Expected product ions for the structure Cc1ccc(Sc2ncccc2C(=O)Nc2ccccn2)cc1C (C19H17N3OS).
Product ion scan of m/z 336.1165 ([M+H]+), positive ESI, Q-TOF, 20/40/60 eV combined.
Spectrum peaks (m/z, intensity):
data = {
    78.035: (3, "C5H4N+"),
    181.089: 3,
    198.047: 19,
    199.048: 12,
    210.092: 4,
    212.054: (3, "C13H10NS+"),
    213.061: (3, "C13H11NS+"),
    214.069: (8, "C13H12NS+"),
    227.041: (9, "C13H9NOS+"),
    230.039: (15, "C11H8N3OS+"),
    242.065: (100, "C14H12NOS+"),
    336.117: (14, "C19H18N3OS+")
}
CCS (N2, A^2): 181.2
